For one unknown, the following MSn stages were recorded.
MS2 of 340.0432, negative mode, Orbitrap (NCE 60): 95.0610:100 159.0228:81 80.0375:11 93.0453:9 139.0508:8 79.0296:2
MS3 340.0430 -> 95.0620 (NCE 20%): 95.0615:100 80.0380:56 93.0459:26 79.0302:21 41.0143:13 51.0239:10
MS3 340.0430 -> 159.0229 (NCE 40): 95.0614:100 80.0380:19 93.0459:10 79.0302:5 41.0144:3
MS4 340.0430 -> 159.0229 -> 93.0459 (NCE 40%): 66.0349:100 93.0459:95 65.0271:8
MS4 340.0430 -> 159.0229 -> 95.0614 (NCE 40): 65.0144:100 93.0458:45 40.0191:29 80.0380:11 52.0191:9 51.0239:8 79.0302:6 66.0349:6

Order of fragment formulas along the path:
C13H14N3O4S2- -(C8H7NO4S2)-> C5H7N2-
C13H14N3O4S2- -(C8H7NO2S)-> C5H7N2O2S- -(H2O2S)-> C5H5N2-
C13H14N3O4S2- -(C8H7NO2S)-> C5H7N2O2S- -(O2S)-> C5H7N2-
1. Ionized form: [M-H]-
2. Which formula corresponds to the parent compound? C13H15N3O4S2
3. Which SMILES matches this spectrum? Cc1c(S(=O)(=O)N2CCc3sccc3C2C(=O)O)cnn1C
